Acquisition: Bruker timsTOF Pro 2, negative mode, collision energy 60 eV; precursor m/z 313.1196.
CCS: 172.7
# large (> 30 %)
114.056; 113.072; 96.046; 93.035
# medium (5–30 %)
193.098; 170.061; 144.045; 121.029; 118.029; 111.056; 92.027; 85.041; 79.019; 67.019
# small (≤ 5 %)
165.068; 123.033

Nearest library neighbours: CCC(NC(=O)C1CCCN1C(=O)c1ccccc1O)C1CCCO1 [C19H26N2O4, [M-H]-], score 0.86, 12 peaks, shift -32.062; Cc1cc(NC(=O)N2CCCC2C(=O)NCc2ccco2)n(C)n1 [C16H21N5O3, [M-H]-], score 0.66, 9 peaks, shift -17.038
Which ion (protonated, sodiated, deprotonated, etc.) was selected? [M-H]-
Which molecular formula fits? C17H18N2O4
MS2 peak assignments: 118.029 C7H4NO-; 113.072 C5H9N2O-; 96.046 C5H6NO-; 93.035 C6H5O-; 79.019 C5H3O-
Q: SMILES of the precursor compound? O=C(NCc1ccoc1)C1CCCN1C(=O)c1ccccc1O
Compound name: N-[(furan-3-yl)methyl]-1-(2-hydroxybenzoyl)pyrrolidine-2-carboxamide
